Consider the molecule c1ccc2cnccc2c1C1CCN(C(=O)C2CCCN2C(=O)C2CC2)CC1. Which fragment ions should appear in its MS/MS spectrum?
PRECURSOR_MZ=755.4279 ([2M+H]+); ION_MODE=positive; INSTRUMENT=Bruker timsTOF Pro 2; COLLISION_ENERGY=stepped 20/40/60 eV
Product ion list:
70.0663 7 C4H8N+
138.0899 14 C8H12NO+
166.0870 35 C9H12NO2+
378.2190 100 C23H28N3O2+
Collision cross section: 271.3
